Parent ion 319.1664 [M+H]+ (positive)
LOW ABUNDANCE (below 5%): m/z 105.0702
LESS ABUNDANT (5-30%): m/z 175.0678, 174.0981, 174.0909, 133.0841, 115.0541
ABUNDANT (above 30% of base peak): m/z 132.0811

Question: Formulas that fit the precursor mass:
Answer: C17H22N2O4 (+3.7 ppm), C12H23ClN6O2 (+6.4 ppm), C14H26N2O4S (-6.9 ppm), C8H21F3N8S (+9.2 ppm); 36 CHNOPSFCl formulas within 10 ppm
Question: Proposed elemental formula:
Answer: C17H22N2O4
Question: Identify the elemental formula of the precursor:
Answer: C17H23N2O4+
Question: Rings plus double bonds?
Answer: 8
Question: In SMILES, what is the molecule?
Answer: CCC(NC(=O)CC1c2ccccc2CCN1C(C)=O)C(=O)O
Question: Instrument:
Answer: Bruker timsTOF Pro 2
Question: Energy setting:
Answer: 40 eV
Question: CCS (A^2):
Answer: 174.4
